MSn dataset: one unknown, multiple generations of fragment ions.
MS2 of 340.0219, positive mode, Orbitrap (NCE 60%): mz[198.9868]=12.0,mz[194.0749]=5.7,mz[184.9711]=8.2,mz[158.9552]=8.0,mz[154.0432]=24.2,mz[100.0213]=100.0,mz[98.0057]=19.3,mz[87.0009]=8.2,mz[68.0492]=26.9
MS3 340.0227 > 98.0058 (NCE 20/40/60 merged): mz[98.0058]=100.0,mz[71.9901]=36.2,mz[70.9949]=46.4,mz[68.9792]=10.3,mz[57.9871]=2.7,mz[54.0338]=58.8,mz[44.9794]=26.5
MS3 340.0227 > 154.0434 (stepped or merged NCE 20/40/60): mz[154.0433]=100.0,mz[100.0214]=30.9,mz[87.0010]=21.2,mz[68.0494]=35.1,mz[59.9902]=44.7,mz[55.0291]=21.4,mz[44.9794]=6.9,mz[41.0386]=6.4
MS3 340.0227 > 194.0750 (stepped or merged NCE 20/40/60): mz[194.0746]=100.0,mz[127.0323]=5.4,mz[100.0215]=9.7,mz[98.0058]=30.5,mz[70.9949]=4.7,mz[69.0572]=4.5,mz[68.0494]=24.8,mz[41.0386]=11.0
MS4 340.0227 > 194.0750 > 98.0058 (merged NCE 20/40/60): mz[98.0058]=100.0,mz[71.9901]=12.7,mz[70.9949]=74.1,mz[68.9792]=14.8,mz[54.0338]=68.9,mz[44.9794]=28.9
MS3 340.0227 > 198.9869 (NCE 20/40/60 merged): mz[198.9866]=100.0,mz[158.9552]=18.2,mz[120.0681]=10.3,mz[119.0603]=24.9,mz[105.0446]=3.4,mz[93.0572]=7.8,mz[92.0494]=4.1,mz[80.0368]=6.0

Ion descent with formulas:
C12H15BrN5S+ -(C6H7BrN2)-> C6H8N3S+
C12H15BrN5S+ -(C3H3BrN2)-> C9H12N3S+
C12H15BrN5S+ -(C5H7N3S)-> C7H8BrN2+
1. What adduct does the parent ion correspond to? [M+H]+
2. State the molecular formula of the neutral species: C12H14BrN5S
3. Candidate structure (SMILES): c1(N2CC(Cn3cc(Br)cn3)C2)nc(C2CC2)ns1
